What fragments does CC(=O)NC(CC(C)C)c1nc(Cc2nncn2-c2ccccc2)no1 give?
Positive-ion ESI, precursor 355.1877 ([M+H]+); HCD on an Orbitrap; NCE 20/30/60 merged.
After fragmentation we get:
(86.096 m/z, 55)
(146.071 m/z, 32)
(173.082 m/z, 39)
(185.082 m/z, 48)
(200.093 m/z, 41)
(228.088 m/z, 100)
(313.177 m/z, 46)
(355.187 m/z, 51)
